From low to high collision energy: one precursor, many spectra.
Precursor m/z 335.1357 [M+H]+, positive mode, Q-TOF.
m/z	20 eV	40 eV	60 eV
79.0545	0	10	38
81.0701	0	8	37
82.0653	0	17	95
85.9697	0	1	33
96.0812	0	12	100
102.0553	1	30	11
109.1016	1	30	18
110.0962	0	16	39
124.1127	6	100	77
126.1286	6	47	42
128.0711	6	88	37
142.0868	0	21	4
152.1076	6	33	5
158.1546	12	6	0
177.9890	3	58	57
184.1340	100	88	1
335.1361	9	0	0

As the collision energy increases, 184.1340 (C10H18NO2+) gives way to 96.0812 (C6H10N+) as the dominant ion.
{"formula": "C13H20F2N4O2S", "smiles": "CCCC1(COC)CCCN1C(=O)Nc1nnc(C(F)F)s1"}
